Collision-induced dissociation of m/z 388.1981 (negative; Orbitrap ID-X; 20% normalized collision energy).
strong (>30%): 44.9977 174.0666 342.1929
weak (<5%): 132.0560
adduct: [M+HCOO]-
formula: C18H25N5O2
fragments: 342.1929 C18H24N5O2-; 174.0666 C9H8N3O-; 132.0560 C7H6N3-
neutral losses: CH2O2 (formic acid from the adduct) to 342.1929
groups: tertiary amine; urea; benzene ring; piperidine
smiles: Cc1nc(-c2cccc(NC(=O)NCCC3CCN(C)CC3)c2)no1
